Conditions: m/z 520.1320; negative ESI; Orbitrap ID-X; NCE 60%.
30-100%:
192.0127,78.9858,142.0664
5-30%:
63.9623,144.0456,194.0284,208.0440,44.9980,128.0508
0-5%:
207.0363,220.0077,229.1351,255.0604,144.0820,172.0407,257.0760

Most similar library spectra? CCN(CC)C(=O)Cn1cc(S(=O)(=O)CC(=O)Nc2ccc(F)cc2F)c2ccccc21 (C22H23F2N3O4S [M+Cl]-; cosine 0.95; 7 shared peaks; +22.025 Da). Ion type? [M+HCOO]-. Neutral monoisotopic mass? 475.1333. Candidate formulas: C22H24ClFN5O2P (-0.5 ppm), C23H24Cl2FN5O (-0.8 ppm), C19H27FN3O6PS (-0.9 ppm), C23H26ClN3O4S (+1.1 ppm), C26H25ClF3NS (-2.2 ppm); 172 CHNOPSFCl formulas within 5 ppm. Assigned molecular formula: C23H26ClN3O4S. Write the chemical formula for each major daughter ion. 208.0440 C10H10NO2S-; 194.0284 C9H8NO2S-; 192.0127 C9H6NO2S-; 144.0456 C9H6NO-; 142.0664 C10H8N-; 128.0508 C9H6N-; 78.9858 CH3O2S-; 63.9623 O2S-. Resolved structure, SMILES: CCN(CC)C(=O)Cn1cc(S(=O)(=O)CC(=O)NCc2ccccc2Cl)c2ccccc21.
